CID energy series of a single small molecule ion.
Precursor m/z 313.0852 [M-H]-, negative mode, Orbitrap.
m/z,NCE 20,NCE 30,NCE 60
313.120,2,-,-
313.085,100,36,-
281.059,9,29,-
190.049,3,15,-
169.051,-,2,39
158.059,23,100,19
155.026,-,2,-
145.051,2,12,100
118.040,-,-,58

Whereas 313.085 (C16H14ClN4O-) is the most intense fragment under gentle conditions, 145.051 (C7H5N4-) prevails under harsh ones.
1. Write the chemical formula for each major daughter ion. 281.059 C15H10ClN4-, 169.051 C9H5N4-, 158.059 C8H6N4-, 145.051 C7H5N4-
2. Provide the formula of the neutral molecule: C16H15ClN4O
3. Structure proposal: c1ccc(Cl)c(C(CNc2ncnc3ncccc23)OC)c1
4. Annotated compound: N-[2-(2-Chlorophenyl)-2-methoxyethyl]pyrido[2,3-d]pyrimidin-4-amine
